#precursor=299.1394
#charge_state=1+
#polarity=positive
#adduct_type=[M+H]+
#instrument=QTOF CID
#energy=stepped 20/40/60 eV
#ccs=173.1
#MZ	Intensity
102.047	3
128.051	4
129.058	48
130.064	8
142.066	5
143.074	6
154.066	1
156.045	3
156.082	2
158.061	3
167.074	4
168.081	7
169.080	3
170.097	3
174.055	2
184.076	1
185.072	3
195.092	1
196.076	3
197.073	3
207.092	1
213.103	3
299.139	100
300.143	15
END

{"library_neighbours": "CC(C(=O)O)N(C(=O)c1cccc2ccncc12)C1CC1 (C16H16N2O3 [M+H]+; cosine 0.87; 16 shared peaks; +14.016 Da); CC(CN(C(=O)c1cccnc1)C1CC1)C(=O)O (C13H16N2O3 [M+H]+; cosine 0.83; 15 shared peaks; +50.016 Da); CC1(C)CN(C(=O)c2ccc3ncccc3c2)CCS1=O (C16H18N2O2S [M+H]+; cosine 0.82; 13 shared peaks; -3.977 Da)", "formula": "C17H18N2O3", "fragments": "158.061 C10H8NO+; 129.058 C9H7N+; 128.051 C9H6N+", "rdbe": "10", "smiles": "CC(CN(C(=O)c1ccc2ncccc2c1)C1CC1)C(=O)O"}
